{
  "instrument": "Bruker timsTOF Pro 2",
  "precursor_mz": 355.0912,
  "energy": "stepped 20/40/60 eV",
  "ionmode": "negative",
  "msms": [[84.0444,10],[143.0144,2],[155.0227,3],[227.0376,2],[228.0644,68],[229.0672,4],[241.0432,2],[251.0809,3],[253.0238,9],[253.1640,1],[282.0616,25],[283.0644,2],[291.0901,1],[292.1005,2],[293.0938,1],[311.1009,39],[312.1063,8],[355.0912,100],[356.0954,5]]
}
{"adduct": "[M-H]-", "formula": "C16H15F3N2O4", "groups": "carboxylic acid, amide, lactam, benzene ring, trifluoromethyl", "smiles": "O=C(NC1(C(=O)O)CC1)c1cc(N2CCCC2=O)cc(C(F)(F)F)c1"}
